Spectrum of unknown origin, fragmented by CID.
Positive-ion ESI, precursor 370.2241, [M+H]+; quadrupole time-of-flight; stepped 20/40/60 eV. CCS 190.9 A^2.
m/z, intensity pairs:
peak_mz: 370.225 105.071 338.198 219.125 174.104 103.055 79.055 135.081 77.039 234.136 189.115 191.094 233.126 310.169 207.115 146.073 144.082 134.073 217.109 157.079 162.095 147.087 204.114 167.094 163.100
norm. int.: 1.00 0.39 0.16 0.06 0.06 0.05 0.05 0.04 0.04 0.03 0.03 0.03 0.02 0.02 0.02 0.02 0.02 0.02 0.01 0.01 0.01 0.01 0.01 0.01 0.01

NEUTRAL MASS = 369.2165
PRECURSOR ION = C20H28N5O2+
FRAGMENTS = 338.198 C19H24N5O+, 219.125 C11H15N4O+, 105.071 C8H9+
NEUTRAL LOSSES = CH4O (methanol) to 338.198
DIAGNOSTIC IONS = 77.039 = phenyl
FORMULA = C20H27N5O2
RDBE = 10
GROUPS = amide; methoxy; secondary amine; benzene ring; pyrrolidine; pyrimidine
SMILES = COCc1cccc(CNC2CCN(c3nc(C(N)=O)nc(C)c3C)C2)c1
